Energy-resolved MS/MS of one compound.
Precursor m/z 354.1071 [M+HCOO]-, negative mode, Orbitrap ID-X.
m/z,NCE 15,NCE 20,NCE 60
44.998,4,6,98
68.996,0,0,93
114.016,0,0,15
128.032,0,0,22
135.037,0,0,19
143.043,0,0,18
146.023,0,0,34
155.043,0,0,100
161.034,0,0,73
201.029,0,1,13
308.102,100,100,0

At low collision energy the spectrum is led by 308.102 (C15H13F3N3O-); at high energy, 155.043 (C7H5F2N2-) takes over.
{"fragments": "308.102 C15H13F3N3O-; 201.029 C8H4F3N2O-; 161.034 C6H4F3N2-; 155.043 C7H5F2N2-; 146.023 C6H3F3N-; 143.043 C6H5F2N2-; 135.037 C7H4FN2-; 128.032 C6H4F2N-", "formula": "C15H14F3N3O", "smiles": "O=C(CNc1ccc(C(F)(F)F)cn1)NCc1ccccc1"}
